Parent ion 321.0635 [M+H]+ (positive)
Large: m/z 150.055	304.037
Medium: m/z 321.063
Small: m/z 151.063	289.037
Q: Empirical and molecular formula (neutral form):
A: C15H13ClN2O4
Q: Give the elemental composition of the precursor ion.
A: C15H14ClN2O4+
Q: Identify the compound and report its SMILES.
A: c1cc(OCc2ncccc2C(=O)OC)c(C(N)=O)cc1Cl
Q: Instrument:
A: Orbitrap ID-X
Q: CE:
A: 20% (normalized)
